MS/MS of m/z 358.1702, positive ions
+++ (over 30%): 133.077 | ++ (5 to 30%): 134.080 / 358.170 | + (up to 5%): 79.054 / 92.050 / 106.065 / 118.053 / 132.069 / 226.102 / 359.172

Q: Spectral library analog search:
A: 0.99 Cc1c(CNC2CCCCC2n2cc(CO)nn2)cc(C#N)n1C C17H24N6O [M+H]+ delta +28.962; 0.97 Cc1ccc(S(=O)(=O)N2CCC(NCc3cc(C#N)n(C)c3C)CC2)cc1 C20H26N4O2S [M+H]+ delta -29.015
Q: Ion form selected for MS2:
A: [M+H]+
Q: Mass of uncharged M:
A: 357.1623
Q: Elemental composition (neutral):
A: C18H23N5OS
Q: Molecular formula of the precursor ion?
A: C18H24N5OS+
Q: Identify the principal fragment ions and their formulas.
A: 133.077 C8H9N2+; 118.053 C7H6N2+
Q: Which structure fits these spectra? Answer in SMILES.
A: CC(=O)NC1(c2nc(C)cs2)CCN(Cc2cc(C#N)n(C)c2C)C1
Q: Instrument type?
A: Bruker timsTOF Pro 2
Q: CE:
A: stepped 20/40/60 eV
Q: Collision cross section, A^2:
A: 190.9
